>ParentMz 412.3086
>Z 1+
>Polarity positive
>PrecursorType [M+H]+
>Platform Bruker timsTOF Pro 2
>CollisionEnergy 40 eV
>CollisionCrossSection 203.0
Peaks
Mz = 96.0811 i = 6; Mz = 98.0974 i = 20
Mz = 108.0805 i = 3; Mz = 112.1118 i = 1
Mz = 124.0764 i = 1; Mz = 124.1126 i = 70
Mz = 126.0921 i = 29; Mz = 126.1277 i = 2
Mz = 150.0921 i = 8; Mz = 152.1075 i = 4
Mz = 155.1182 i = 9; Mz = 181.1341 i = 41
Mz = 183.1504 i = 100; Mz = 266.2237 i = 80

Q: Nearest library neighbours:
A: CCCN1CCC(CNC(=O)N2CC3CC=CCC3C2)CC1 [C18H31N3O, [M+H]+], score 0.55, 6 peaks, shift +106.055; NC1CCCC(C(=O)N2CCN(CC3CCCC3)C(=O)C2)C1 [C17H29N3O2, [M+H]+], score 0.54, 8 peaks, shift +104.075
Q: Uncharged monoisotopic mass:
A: 411.2998
Q: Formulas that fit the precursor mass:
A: C18H39F2N5O3 (-1.9 ppm), C16H39ClFN9 (+3.0 ppm), C24H37N5O (+3.7 ppm), C21H41N5OS (-4.5 ppm); 20 CHNOPSFCl formulas within 10 ppm
Q: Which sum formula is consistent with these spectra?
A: C24H37N5O
Q: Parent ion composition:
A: C24H38N5O+
Q: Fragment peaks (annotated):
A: 266.2237 C15H28N3O+; 183.1504 C10H19N2O+; 124.1126 C8H14N+
Q: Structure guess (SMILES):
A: Cn1c(CCN2CCC(C(=O)NCCCN3CCCCC3)CC2)nc2ccccc21
